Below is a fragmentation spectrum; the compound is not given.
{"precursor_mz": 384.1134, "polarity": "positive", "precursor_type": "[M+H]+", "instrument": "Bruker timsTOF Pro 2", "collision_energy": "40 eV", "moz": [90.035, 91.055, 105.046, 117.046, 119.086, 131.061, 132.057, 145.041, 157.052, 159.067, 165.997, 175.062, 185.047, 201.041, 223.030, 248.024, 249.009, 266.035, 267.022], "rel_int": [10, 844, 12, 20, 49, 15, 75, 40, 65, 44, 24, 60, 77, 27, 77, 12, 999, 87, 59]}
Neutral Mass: 383.1052
Precursor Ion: C18H18N5O3S+
Fragments: 249.009 C9H5N4O3S+, 185.047 C9H5N4O+, 159.067 C8H7N4+, 157.052 C8H5N4+, 119.086 C9H11+, 91.055 C7H7+
Formula: C18H17N5O3S
Rdbe: 13
Smiles: CC(CNC(=O)c1nc2n(n1)-c1ccccc1S(=O)(=O)N2)c1ccccc1
